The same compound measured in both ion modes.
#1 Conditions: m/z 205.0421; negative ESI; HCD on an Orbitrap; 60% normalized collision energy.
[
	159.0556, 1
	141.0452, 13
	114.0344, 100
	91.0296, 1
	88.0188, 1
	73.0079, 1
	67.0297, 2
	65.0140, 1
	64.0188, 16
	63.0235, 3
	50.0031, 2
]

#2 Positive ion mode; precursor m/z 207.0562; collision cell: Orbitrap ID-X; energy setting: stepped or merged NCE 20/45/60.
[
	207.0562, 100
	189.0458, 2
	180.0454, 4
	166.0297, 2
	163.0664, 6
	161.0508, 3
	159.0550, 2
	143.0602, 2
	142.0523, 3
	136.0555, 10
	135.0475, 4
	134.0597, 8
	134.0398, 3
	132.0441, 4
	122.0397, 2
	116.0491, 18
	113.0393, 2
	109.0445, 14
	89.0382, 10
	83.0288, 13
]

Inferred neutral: 206.0494 from 205.0421 as [M-H]-; 206.0489 from 207.0562 as [M+H]+
State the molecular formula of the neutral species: C10H7FN2O2. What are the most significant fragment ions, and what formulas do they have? from the [M-H]- precursor, 141.0452 C9H5N2-. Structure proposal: O=C(O)c1ccc(-n2cccn2)c(F)c1.
